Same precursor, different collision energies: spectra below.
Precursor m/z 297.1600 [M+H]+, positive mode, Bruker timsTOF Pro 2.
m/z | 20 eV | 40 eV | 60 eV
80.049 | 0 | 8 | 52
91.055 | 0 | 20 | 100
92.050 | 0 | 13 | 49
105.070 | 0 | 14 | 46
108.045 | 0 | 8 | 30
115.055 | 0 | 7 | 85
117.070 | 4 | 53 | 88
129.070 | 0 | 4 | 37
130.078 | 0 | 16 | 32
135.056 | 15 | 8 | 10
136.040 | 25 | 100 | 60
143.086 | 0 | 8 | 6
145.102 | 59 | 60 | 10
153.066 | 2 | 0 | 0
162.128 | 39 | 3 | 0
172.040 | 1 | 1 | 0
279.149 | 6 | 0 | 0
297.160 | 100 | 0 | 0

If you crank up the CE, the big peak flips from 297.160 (C18H21N2O2+) to 91.055 (C7H7+).
Question: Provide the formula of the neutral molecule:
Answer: C18H20N2O2
Question: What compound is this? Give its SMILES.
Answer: CCC1c2ccccc2CCN1C(=O)c1c[nH]c(C)cc1=O
